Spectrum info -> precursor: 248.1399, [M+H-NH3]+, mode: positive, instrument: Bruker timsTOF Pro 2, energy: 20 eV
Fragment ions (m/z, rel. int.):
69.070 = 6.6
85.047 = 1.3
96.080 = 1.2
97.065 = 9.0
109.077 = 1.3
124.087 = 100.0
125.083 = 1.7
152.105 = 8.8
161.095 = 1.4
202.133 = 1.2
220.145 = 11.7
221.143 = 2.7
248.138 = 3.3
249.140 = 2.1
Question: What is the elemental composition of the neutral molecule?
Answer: C13H20N4O2
Question: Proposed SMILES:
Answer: CC(Cn1cccn1)(NC(=O)C1CCCC1)C(N)=O
